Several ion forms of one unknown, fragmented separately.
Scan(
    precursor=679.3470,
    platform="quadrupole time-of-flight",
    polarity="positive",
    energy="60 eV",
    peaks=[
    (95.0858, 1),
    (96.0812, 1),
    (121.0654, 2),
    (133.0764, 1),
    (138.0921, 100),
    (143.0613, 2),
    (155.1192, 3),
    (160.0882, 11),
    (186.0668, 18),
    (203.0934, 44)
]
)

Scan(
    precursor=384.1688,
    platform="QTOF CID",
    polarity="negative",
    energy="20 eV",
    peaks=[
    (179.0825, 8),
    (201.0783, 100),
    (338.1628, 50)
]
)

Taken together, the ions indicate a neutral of 339.1699 from 679.3470 as [2M+H]+; 339.1706 from 384.1688 as [M+HCOO]-.
Elemental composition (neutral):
C18H21N5O2
Write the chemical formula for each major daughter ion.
from the [2M+H]+ precursor, 203.0934 C10H11N4O+; 186.0668 C10H8N3O+; 160.0882 C9H10N3+; 138.0921 C8H12NO+
Enter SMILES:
O=C1CC2(NC(=O)Nc3cnn(-c4ccccc4)c3)CCCCC2N1
Molecule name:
rac-1-[(3aR,7aS)-2-oxo-octahydro-1H-indol-3a-yl]-3-(1-phenyl-1H-pyrazol-4-yl)urea
